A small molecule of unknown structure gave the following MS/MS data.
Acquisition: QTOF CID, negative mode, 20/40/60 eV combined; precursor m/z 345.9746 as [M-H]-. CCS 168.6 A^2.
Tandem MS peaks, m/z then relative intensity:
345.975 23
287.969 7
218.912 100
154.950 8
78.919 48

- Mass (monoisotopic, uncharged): 346.9827
- Exercise: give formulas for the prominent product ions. 287.969 C10H11BrNO2S-; 218.912 C6H4BrO2S-; 154.950 C6H4Br-; 78.919 Br-
- Which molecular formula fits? C12H14BrNO4S
- How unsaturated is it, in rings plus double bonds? 6
- What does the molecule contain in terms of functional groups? carboxylic acid, sulfonamide, benzene ring, aryl bromide
- Assigned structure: O=C(O)CN(CC1CC1)S(=O)(=O)c1cccc(Br)c1
